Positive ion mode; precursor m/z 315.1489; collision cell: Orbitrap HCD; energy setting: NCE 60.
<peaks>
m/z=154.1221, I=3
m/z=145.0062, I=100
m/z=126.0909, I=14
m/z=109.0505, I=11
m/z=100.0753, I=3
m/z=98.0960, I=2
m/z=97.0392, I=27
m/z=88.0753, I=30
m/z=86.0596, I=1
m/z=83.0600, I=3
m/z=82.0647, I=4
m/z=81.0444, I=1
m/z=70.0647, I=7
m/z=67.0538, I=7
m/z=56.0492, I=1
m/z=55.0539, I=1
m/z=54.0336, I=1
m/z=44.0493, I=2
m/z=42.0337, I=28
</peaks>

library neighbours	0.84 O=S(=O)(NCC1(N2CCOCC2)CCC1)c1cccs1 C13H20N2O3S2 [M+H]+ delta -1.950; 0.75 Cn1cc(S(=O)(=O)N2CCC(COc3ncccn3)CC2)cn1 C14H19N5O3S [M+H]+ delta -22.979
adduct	[M+H]+
candidate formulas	C13H22N4O3S (+1.2 ppm), C10H23FN4O4S (-2.5 ppm), C15H23ClF4 (-2.6 ppm); 21 CHNOPSFCl formulas within 5 ppm
formula	C13H22N4O3S
groups	tertiary amine; sulfonamide; morpholine; pyrazole
smiles	Cn1cc(S(=O)(=O)NCC2(N3CCOCC3)CCC2)cn1
